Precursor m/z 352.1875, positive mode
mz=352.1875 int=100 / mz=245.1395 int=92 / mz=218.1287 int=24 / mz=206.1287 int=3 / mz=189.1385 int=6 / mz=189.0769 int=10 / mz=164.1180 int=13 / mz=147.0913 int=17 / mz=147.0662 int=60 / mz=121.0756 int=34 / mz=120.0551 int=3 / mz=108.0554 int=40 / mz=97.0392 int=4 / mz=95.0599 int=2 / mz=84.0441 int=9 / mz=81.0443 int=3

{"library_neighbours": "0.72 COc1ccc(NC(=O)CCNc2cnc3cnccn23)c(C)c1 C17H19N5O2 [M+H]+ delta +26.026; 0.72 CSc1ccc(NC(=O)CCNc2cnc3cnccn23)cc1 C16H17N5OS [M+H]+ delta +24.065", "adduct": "[M+H]+", "formula": "C18H21N7O", "smiles": "O=C(CCNc1cnc2cnccn12)N1CCN(c2ccccn2)CC1", "name": "3-({IMIDAZO[1,2-A]PYRAZIN-3-YL}AMINO)-1-[4-(PYRIDIN-2-YL)PIPERAZIN-1-YL]PROPAN-1-ONE", "instrument": "Orbitrap ID-X", "collision_energy": "stepped or merged NCE 20/30/60"}
